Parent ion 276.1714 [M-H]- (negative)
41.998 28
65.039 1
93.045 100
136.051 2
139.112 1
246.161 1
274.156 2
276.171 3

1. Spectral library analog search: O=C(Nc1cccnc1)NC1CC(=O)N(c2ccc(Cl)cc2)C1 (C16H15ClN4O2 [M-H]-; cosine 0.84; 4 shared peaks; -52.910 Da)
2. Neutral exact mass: 277.1790
3. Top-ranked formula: C15H23N3O2
4. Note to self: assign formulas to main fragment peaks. 93.045 C5H5N2-; 41.998 CNO-
5. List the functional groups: amide; alcohol; long alkyl chain
6. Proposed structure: Cc1nnccc1C(=O)NC1(CO)CCCCCCC1
7. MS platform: Orbitrap ID-X
8. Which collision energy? NCE 45
